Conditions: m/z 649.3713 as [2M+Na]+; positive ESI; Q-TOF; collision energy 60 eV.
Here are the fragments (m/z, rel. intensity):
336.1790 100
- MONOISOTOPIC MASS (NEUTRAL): 313.1903
- Composition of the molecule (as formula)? C17H23N5O
- Assign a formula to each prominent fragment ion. 336.1790 C17H23N5NaO+
